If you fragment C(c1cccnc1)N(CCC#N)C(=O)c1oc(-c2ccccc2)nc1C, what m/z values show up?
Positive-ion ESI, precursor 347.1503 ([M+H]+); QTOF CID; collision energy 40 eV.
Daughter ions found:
92.050  0.745 "C6H6N+"
94.065  0.061 "C6H8N+"
104.050  0.054 "C7H6N+"
105.034  0.065
107.061  0.026 "C6H7N2+"
120.081  0.070 "C8H10N+"
130.066  1.000 "C9H8N+"
158.060  0.741 "C10H8NO+"
186.055  0.384 "C11H8NO2+"
251.119  0.102
294.124  0.059 "C17H16N3O2+"
347.151  0.046 "C20H19N4O2+"
CCS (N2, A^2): 189.1
